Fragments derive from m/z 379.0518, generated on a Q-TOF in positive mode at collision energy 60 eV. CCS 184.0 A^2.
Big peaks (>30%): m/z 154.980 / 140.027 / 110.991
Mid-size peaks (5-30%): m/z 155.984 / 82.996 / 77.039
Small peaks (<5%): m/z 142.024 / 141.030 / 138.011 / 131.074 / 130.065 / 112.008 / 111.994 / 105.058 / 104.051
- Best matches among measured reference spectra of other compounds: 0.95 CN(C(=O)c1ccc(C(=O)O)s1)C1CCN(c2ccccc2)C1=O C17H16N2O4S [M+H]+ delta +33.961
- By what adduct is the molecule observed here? [M+H]+
- So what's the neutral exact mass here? 378.0441
- Formula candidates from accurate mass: C17H15ClN2O4S (+1.1 ppm), C10H17ClF5O5P (+6.1 ppm), C10H7ClF4N10 (-9.1 ppm); 196 CHNOPSFCl formulas within 10 ppm
- So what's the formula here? C17H15ClN2O4S
- Fragmentation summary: 154.980 C6H3O3S+, 140.027 C7H7ClN+, 110.991 C5H3OS+
- Suggested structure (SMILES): CN(C(=O)c1ccc(C(=O)O)s1)C1CCN(c2ccccc2Cl)C1=O
